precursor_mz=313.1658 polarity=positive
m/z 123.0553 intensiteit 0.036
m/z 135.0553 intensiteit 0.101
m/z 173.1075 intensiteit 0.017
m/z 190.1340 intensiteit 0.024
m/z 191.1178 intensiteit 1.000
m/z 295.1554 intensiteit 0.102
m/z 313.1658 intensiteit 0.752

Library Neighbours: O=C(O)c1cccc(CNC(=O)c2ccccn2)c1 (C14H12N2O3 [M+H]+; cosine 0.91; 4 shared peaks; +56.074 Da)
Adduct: [M+H]+
Neutral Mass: 312.1586
Candidate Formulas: C13H25FO7 (+0.3 ppm), C17H20N4O2 (-0.3 ppm), C9H24N6O4S (+1.8 ppm), C14H21FN4O3 (-4.0 ppm); 17 CHNOPSFCl formulas within 5 ppm
Formula: C17H20N4O2
Precursor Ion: C17H21N4O2+
Neutral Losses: H2O (water) to 295.1554
Smiles: O=C(NCCCCCNC(=O)c1ccccn1)c1ccccn1
Instrument: Orbitrap ID-X
Collision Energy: NCE 20
